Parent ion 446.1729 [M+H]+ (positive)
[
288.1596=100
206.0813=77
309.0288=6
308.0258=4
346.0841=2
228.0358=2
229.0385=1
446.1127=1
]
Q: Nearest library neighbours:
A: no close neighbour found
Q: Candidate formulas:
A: C24H28ClNO5 (+0.1 ppm), C15H21F6N7O2 (-1.1 ppm), C20H26F3N3O3S (+2.1 ppm), C25H29ClFNOS (+3.1 ppm), C19H29Cl2F4N3 (-4.1 ppm); 99 CHNOPSFCl formulas within 5 ppm
Q: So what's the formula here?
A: C24H28ClNO5
Q: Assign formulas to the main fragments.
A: 288.1596 C17H22NO3+, 206.0813 C11H12NO3+
Q: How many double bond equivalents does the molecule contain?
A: 11
Q: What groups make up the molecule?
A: ester, ketone, phenol, methoxy, benzene ring, aryl chloride
Q: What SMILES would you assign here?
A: COc1cc(C2C(C(=O)OC3CCCCC3)=C(C)NC3=C2C(=O)CCC3)cc(Cl)c1O
Q: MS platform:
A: Orbitrap ID-X
Q: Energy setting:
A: NCE 20%
